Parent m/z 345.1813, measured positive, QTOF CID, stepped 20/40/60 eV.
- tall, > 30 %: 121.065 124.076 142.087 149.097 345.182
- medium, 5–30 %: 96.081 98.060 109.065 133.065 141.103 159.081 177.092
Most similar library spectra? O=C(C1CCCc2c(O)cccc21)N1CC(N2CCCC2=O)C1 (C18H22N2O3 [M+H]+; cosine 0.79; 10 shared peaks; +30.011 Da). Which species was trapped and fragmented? [M+H]+. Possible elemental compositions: C19H24N2O4 (+1.2 ppm), C12H21F5N6 (-2.2 ppm), C17H29FN2S2 (-4.6 ppm), C12H21FN8O3 (+5.7 ppm); 51 CHNOPSFCl formulas within 10 ppm. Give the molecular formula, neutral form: C19H24N2O4. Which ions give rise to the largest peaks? 149.097 C10H13O+, 142.087 C7H12NO2+, 121.065 C8H9O+. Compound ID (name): 1-{1-[(1r,3r)-3-hydroxy-1-(4-methoxyphenyl)cyclobutanecarbonyl]azetidin-3-yl}pyrrolidin-2-one. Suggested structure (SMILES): COc1ccc(C2(C(=O)N3CC(N4CCCC4=O)C3)CC(O)C2)cc1.
